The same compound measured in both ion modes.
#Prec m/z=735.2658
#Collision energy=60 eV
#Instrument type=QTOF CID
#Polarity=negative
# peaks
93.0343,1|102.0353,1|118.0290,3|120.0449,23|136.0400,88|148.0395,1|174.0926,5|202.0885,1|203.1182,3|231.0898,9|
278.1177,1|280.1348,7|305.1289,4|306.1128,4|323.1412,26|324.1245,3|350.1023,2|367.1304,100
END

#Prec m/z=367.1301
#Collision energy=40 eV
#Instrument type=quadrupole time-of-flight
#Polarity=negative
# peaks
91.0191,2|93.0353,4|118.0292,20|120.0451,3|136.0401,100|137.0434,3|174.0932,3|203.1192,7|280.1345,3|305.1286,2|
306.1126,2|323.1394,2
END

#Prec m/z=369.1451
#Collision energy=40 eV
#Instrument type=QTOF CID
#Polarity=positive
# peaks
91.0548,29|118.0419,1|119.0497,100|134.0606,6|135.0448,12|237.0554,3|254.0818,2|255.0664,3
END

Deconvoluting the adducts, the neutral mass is 368.1365 from 735.2658 as [2M-H]-, 368.1374 from 367.1301 as [M-H]-, 368.1378 from 369.1451 as [M+H]+.
Formula: C20H20N2O5
Fragments: from the [2M-H]- precursor, 367.1304 C20H19N2O5-; 323.1412 C19H19N2O3-; 280.1348 C18H18NO2-; 136.0400 C7H6NO2-; 120.0449 C7H6NO-
Smiles: NC(=O)c1ccccc1OCc1cccc(C(=O)N2CCCC2C(=O)O)c1
Name: (2R)-1-{3-[(2-carbamoylphenoxy)methyl]benzoyl}pyrrolidine-2-carboxylic acid
